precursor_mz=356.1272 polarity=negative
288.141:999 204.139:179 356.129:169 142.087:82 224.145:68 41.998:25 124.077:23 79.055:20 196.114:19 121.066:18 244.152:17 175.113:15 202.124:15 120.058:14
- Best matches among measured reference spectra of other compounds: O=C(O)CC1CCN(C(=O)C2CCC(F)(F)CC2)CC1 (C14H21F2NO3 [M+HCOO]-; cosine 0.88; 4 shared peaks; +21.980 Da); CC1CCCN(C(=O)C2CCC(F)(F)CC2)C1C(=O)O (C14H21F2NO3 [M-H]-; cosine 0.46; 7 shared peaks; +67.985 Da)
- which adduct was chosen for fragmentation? [M+Cl]-
- Formula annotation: C17H23NO5
- Note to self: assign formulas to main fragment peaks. 204.139 C13H18NO-; 142.087 C7H12NO2-
- Motif-indicating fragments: 41.998 = cyanate
- Identify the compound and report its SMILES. C1COc2c(OC)cc(C(=O)NC3CCOC(C)(C)C3)cc2O1
- Instrument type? Orbitrap ID-X, MSn scans merged into one pseudo-MS2
- CE: stepped or merged NCE 20/30/40/60
